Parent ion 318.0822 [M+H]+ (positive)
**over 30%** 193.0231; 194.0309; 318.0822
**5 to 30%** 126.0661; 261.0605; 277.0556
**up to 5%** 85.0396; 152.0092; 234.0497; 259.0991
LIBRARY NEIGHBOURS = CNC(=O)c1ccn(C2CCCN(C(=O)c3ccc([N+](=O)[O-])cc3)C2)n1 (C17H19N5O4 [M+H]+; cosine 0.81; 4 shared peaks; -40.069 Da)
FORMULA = C14H12FN5OS
FRAGMENTS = 194.0309 C9H7FN2S+, 193.0231 C9H6FN2S+, 126.0661 C5H8N3O+
RDBE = 11
CLASS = Organoheterocyclic compounds > Azoles > Thiazoles
SMILES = CC(=NNc1nc(-c2ccc(F)cc2)cs1)c1nonc1C
INSTRUMENT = Orbitrap ID-X
COLLISION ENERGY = 20% (normalized)
